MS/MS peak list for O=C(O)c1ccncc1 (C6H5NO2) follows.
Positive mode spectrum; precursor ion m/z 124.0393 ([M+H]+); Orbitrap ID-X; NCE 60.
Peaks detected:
BIG PEAKS: 80.0493 [C5H6N+]	96.0442 [C5H6NO+]	53.0385
MID-SIZE PEAKS: 79.0415 [C5H5N+]	78.0336 [C5H4N+]	124.0392 [C6H6NO2+]
SMALL PEAKS: 68.0493	51.0228	52.0306	111.0314
